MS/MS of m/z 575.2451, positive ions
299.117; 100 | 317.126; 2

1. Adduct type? [2M+Na]+
2. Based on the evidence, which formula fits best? C15H17FN2O2
3. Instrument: Bruker timsTOF Pro 2
4. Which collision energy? 20 eV
5. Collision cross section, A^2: 239.8
